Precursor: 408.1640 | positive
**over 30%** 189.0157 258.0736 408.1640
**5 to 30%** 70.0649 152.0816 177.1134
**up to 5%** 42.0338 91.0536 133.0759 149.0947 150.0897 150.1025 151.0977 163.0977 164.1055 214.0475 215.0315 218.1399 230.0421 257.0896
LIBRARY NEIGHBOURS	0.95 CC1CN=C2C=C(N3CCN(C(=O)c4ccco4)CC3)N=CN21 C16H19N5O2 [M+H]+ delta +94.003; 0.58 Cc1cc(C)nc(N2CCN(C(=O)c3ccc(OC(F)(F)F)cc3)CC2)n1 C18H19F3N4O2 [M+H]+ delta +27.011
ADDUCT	[M+H]+
NEUTRAL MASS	407.1569
CANDIDATE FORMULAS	C19H20F3N5O2 (-0.5 ppm), C20H24F2N3O2P (-1.7 ppm), C13H30FN3O6S2 (+1.8 ppm), C11H28Cl2FN9S (+4.4 ppm), C16H29N3O5S2 (+4.6 ppm); 64 CHNOPSFCl formulas within 5 ppm
FORMULA	C19H20F3N5O2
FRAGMENTS	258.0736 C12H11F3NO2+, 189.0157 C8H4F3O2+, 177.1134 C9H13N4+, 163.0977 C8H11N4+, 70.0649 C4H8N+
RDBE	11
SMILES	C1CN(C2=CC3=NCC(C)N3C=N2)CCN1C(=O)c1cccc(OC(F)(F)F)c1
NAME	1-{3-METHYL-2H,3H-IMIDAZO[1,2-C]PYRIMIDIN-7-YL}-4-[3-(TRIFLUOROMETHOXY)BENZOYL]PIPERAZINE
INSTRUMENT	Orbitrap ID-X
COLLISION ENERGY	NCE 60%
